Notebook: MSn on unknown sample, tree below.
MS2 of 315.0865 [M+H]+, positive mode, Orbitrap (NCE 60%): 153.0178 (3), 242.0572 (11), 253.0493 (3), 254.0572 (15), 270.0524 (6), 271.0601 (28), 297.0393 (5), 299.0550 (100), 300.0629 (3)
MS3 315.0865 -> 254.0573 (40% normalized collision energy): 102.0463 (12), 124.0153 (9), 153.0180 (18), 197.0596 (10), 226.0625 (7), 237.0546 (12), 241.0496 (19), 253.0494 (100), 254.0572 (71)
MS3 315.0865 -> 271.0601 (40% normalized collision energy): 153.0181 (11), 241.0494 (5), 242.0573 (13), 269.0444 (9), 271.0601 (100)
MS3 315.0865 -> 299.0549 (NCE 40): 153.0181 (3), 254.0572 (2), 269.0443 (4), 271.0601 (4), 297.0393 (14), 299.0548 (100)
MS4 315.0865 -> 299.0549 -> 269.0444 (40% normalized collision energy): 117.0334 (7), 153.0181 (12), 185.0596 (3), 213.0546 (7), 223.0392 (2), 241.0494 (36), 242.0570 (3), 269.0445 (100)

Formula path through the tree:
C17H15O6+ -(C2H5O2)-> C15H10O4+
C17H15O6+ -(C2H4O)-> C15H11O5+
C17H15O6+ -(CH4)-> C16H11O6+ -(CH2O)-> C15H9O5+
formula: C17H14O6
class: Phenylpropanoids and polyketides / Flavonoids
np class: Shikimates and Phenylpropanoids > Flavonoids
name: Velutin
smiles: c1c(-c2cc(=O)c3c(O)cc(OC)cc3o2)ccc(O)c1OC
